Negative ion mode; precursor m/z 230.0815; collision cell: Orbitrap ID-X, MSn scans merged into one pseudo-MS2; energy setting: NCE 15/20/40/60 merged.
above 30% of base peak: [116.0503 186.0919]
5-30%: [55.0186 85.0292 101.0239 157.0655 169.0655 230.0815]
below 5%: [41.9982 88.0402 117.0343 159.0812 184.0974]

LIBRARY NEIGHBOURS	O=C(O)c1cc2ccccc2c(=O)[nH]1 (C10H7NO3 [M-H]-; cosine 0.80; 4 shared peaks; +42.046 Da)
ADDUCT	[M-H]-
FORMULA	C13H13NO3
FRAGMENTS	186.0919 C12H12NO-; 116.0503 C8H6N-; 101.0239 C4H5O3-; 85.0292 C4H5O2-; 55.0186 C3H3O-
DIAGNOSTIC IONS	41.9982 = cyanate
SMILES	O=C(O)C1(C(=O)N2Cc3ccccc3C2)CC1
NAME	1-(isoindoline-2-carbonyl)cyclopropanecarboxylic acid
